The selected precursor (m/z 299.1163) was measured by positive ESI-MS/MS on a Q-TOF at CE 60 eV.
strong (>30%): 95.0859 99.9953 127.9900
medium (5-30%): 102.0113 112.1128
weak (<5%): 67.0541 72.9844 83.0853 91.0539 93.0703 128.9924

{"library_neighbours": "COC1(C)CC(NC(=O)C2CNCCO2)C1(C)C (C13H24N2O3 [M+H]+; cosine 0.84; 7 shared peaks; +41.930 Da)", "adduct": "[M+H]+", "formula": "C14H19ClN2O3", "precursor_ion": "C14H20ClN2O3+", "fragments": "127.9900 C5H3ClNO+, 112.1128 C7H14N+, 102.0113 C4H5ClN+, 99.9953 C4H3ClN+, 95.0859 C7H11+, 93.0703 C7H9+, 83.0853 C6H11+, 67.0541 C5H7+", "groups": "ester, amide, methoxy, aryl chloride", "smiles": "COC(=O)C1(CNC(=O)c2cc(Cl)c[nH]2)CCCCC1", "name": "methyl 1-{[(4-chloro-1H-pyrrol-2-yl)formamido]methyl}cyclohexane-1-carboxylate"}
